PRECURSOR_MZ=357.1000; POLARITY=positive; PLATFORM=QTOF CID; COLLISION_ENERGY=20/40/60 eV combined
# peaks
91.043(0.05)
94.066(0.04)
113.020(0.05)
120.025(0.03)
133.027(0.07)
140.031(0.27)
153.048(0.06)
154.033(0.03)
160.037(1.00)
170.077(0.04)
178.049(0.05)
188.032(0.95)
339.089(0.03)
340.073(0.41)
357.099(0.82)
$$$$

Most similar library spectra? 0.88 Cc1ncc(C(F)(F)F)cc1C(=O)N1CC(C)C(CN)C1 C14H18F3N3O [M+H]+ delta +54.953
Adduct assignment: [M+H]+
What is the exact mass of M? 356.0919
What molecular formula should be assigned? C15H15F3N4OS
Key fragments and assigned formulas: 340.073 C15H13F3N3OS+; 339.089 C15H14F3N4S+; 188.032 C8H5F3NO+; 160.037 C7H5F3N+; 153.048 C7H9N2S+
Deduced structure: Cc1ncc(C(F)(F)F)cc1C(=O)Nc1nc2c(s1)CC(N)CC2
